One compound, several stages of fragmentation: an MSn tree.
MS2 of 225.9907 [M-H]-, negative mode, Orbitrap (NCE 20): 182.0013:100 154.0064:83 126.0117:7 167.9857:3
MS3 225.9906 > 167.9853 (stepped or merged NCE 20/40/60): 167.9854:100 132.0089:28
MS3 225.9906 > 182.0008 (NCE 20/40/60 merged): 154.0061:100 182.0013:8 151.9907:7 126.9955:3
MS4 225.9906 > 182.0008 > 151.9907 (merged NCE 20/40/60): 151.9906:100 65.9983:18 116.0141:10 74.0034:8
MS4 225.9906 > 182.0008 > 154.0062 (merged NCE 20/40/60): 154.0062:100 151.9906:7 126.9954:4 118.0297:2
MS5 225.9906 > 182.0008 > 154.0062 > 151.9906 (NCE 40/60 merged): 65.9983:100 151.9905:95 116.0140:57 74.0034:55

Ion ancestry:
C9H5ClNO4- -(C2H2O2)-> C7H3ClNO2-
C9H5ClNO4- -(CO2)-> C8H5ClNO2- -(CH2O)-> C7H3ClNO-
C9H5ClNO4- -(CO2)-> C8H5ClNO2- -(CO)-> C7H5ClNO- -(H2)-> C7H3ClNO-
{"formula": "C9H6ClNO4", "name": "(5-Chloro-2-oxo-benzooxazol-3-yl)-acetic acid", "smiles": "n1(CC(=O)O)c(=O)oc2ccc(Cl)cc21"}
